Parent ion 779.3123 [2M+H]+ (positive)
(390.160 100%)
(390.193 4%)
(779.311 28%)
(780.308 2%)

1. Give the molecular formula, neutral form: C18H23N5O3S
2. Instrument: Bruker timsTOF Pro 2
3. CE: 20 eV
4. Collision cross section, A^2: 265.9
